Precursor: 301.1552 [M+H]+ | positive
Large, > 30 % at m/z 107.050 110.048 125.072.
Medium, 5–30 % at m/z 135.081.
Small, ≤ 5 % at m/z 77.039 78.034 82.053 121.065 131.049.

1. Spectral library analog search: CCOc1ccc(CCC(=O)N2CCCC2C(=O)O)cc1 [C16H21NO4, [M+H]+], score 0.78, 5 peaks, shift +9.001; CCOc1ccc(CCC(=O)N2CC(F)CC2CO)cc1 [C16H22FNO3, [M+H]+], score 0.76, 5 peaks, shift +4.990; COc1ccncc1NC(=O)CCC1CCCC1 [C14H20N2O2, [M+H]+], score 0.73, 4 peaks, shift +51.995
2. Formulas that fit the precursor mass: C11H26Cl2N4O (-1.5 ppm), C17H20N2O3 (+1.8 ppm), C12H21ClN6O (+4.6 ppm), C17H23ClF2 (+7.6 ppm), C10H25N2O6P (+9.7 ppm); 33 CHNOPSFCl formulas within 10 ppm
3. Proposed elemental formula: C17H20N2O3
4. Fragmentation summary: 135.081 C9H11O+, 125.072 C6H9N2O+, 110.048 C5H6N2O+, 107.050 C7H7O+
5. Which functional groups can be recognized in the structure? amide, methoxy, benzene ring, pyridine
6. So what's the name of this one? 3-(4-ethoxyphenyl)-N-(3-methoxypyridin-2-yl)propanamide
7. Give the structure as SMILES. CCOc1ccc(CCC(=O)Nc2ncccc2OC)cc1
8. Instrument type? Bruker timsTOF Pro 2
9. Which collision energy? 40 eV
10. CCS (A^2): 166.1
